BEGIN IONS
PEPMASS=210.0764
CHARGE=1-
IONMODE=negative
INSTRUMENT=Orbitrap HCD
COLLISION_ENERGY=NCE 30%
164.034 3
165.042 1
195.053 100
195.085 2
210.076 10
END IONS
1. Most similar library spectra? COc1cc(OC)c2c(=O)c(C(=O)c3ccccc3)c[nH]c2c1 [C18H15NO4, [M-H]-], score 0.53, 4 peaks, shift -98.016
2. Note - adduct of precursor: [M-H]-
3. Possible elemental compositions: C5H14ClN5O2 (+0.4 ppm), C8H15F2NOS (-2.7 ppm), C11H14FNS (+2.7 ppm), C10H13NO4 (-3.7 ppm)
4. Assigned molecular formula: C10H13NO4
5. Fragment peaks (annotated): 195.053 C9H9NO4-; 164.034 C8H6NO3-
6. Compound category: Benzenoids > Phenols
7. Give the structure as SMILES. COc1cc(C(=O)NCCO)ccc1O
8. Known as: Bryonamide B
